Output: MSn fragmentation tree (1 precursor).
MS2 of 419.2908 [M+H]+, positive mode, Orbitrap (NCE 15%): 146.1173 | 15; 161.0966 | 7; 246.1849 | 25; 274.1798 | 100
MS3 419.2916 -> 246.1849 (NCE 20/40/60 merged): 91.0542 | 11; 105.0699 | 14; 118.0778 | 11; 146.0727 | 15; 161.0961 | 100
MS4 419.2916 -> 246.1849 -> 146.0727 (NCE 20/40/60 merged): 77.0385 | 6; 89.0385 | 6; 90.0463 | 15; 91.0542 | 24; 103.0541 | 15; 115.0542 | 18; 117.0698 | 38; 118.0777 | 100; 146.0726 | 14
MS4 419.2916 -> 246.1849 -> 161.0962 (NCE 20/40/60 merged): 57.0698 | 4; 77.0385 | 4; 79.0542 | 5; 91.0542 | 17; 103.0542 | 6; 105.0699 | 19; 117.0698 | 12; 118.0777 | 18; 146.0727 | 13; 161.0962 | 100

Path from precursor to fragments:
C24H39N2O4+ -(C8H15NO3)-> C16H24NO+ -(C6H14N)-> C10H10O+
C24H39N2O4+ -(C8H15NO3)-> C16H24NO+ -(C5H11N)-> C11H13O+
Q: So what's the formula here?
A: C24H38N2O4
Q: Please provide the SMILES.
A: COC(=O)C(CC(C)C)NC(=O)C(CC(C)C)NC(=O)c1ccc(C(C)(C)C)cc1
